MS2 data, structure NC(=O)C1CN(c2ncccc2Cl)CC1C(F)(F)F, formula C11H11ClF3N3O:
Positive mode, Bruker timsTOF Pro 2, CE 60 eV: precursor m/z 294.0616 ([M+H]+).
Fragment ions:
(76.0185, 197) C5H2N+
(101.0200, 76) C5H3F2+
(111.9954, 999) C5H3ClN+
(141.0221, 387)
(153.0273, 77)
(155.0615, 68)
(189.0221, 153)
(209.0282, 112) C10H7ClFN2+
Collision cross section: 152.2
